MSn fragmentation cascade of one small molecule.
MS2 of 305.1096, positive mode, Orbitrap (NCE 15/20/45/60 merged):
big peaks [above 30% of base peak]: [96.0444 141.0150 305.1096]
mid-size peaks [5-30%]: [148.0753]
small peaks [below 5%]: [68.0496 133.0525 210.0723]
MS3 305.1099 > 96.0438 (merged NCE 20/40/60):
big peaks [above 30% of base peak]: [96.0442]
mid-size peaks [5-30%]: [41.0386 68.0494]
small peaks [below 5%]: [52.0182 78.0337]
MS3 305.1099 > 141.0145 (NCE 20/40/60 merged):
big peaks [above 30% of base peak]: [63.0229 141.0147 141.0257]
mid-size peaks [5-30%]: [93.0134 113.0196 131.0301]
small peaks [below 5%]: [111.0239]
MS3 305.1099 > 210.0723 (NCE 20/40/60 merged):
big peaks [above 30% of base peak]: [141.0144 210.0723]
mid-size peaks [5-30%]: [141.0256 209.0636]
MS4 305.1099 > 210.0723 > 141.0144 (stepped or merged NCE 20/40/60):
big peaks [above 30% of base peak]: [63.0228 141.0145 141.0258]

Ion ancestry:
C16H15F2N2O2+ -(C11H9F2NO)-> C5H6NO+
C16H15F2N2O2+ -(C9H12N2O)-> C7H3F2O+
C16H15F2N2O2+ -(C5H5NO)-> C11H10F2NO+ -(C4H7N)-> C7H3F2O+
- Ion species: [M+H]+
- Formula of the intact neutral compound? C16H14F2N2O2
- Assigned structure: O=C(c1c(F)cccc1F)N1CC(COc2cccnc2)C1
